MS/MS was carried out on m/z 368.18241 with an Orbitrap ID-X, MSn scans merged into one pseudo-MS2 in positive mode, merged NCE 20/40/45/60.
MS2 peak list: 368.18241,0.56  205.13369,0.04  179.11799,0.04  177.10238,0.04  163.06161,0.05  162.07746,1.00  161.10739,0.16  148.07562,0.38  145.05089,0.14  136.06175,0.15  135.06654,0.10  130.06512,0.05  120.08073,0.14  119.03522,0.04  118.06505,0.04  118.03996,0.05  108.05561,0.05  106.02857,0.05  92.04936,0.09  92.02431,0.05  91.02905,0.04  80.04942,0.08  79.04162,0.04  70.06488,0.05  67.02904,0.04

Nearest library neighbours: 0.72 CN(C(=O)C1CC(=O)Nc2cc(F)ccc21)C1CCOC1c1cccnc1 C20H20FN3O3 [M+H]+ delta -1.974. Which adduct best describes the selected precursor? [M+H]+. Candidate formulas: C18H21N7O2 (-1.5 ppm), C20H24F3NO2 (-2.1 ppm), C20H30ClNOS (+4.0 ppm), C15H22FN7O3 (-4.6 ppm), C11H26N7O5P (+5.0 ppm); 30 CHNOPSFCl formulas within 5 ppm. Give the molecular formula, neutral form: C18H21N7O2. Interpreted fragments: 162.07746 C7H8N5+, 161.10739 C10H13N2+, 148.07562 C9H10NO+, 145.05089 C7H5N4+, 136.06175 C5H6N5+, 120.08073 C8H10N+, 92.04936 C6H6N+, 80.04942 C5H6N+. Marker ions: 136.06175 = protonated adenine. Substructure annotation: amide; pyridine; imidazole; pyrimidine. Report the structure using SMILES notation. CC(C(=O)N(C)C1CCOC1c1cccnc1)n1cnc2c(N)ncnc21.
